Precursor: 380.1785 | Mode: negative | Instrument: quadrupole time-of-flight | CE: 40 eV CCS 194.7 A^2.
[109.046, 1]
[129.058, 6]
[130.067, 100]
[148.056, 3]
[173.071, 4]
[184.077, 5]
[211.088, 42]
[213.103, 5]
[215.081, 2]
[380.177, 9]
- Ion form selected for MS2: [M-H]-
- Exact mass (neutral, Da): 381.1853
- Molecular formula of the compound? C22H24FN3O2
- Can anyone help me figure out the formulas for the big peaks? 211.088 C13H11N2O-, 130.067 C9H8N-, 129.058 C9H7N-
- Any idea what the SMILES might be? Cc1ccc2cc(C(=O)NCC3CN(Cc4ccc(F)cc4)CCO3)[nH]c2c1
